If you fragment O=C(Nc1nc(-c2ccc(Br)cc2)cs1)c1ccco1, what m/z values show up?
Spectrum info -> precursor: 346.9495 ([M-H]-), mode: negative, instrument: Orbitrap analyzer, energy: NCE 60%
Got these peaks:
135.0191 100
210.9211 32
78.9182 27 Br-
67.0183 23 C4H3O-
251.9351 16 C9H5BrN2S-
92.9980 7 C5HO2-
